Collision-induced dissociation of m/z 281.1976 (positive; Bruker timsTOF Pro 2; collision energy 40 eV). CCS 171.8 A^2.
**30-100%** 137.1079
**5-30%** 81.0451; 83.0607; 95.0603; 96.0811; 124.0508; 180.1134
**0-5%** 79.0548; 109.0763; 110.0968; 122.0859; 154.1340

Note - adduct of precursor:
[M+H]+
Which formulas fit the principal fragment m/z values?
137.1079 C8H13N2+; 124.0508 C5H6N3O+; 81.0451 C4H5N2+
If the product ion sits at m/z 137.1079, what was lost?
C6H12N2O2
Predicted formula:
C14H24N4O2
Report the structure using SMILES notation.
CC(C)Cn1ccnc1CNC(=O)NC1CCCOC1
Title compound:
3-{[1-(2-methylpropyl)-1H-imidazol-2-yl]methyl}-1-(oxan-3-yl)urea
